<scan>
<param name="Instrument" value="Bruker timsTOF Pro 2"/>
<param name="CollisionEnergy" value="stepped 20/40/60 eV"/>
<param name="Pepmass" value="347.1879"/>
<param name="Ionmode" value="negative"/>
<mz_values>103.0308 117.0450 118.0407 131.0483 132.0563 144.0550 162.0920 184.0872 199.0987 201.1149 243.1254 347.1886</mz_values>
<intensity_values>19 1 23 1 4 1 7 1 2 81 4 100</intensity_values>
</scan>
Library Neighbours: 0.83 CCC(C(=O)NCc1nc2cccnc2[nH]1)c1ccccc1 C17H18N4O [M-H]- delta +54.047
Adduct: [M-H]-
Formula: C21H24N4O
Precursor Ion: C21H23N4O-
Fragments: 243.1254 C13H15N4O-, 201.1149 C11H13N4-, 162.0920 C10H12NO-, 132.0563 C7H6N3-, 118.0407 C6H4N3-, 103.0308 C6H3N2-
Rdbe: 12
Groups: amide, nitrile, benzene ring, pyridine, pyrrolidine
Smiles: N#Cc1ccc(NCC2CCCN2C(=O)CCCc2ccccc2)cn1
